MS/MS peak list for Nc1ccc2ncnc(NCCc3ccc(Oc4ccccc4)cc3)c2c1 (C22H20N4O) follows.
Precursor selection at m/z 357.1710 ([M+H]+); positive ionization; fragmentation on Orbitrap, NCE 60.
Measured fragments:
65.038 : 12.7 [C5H5+]
91.054 : 100.0 [C7H7+]
93.033 : 6.5 [C6H5O+]
103.054 : 32.9 [C8H7+]
104.062 : 78.5 [C8H8+]
111.044 : 4.5
119.049 : 37.4 [C8H7O+]
141.070 : 18.3 [C11H9+]
144.056 : 8.2 [C8H6N3+]
154.078 : 17.8 [C12H10+]
161.082 : 19.4 [C8H9N4+]
167.086 : 5.0 [C13H11+]
169.065 : 4.9 [C12H9O+]
169.101 : 16.1 [C13H13+]
173.082 : 31.5 [C9H9N4+]
178.078 : 28.0 [C14H10+]
179.086 : 27.4 [C14H11+]
181.065 : 23.0 [C13H9O+]
182.073 : 27.7 [C13H10O+]
197.096 : 97.6 [C14H13O+]
